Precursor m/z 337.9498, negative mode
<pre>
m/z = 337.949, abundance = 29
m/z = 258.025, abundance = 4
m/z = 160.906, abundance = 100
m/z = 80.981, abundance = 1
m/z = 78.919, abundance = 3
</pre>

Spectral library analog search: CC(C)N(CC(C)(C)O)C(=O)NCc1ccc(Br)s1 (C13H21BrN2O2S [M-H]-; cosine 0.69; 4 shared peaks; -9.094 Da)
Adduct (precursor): [M-H]-
Exact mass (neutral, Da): 338.9565
Elemental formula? C13H10BrNO3S
Write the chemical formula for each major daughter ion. 258.025 C13H8NO3S-; 160.906 C4H2BrS-
Structure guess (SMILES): O=C(Nc1ccc2c(c1)OCCO2)c1ccc(Br)s1
Which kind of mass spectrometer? Bruker timsTOF Pro 2
Which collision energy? 20 eV
CCS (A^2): 168.9
